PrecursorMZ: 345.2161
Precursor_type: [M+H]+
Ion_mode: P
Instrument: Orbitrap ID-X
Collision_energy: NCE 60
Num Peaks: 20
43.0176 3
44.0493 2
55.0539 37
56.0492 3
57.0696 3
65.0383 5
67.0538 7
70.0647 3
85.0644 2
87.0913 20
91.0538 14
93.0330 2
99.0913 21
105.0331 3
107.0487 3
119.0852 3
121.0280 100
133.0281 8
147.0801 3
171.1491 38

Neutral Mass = 344.2100
Precursor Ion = C20H29N2O3+
Fragments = 171.1491 C9H19N2O+; 121.0280 C7H5O2+; 55.0539 C4H7+
Diagnostic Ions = 57.0696 = butyl cation
Formula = C20H28N2O3
Rdbe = 8
Groups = amide, tertiary amine, benzene ring, piperazine
Smiles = O=C(c1ccccc1OCC1CC1)N1CCN(C2CCOCC2)CC1
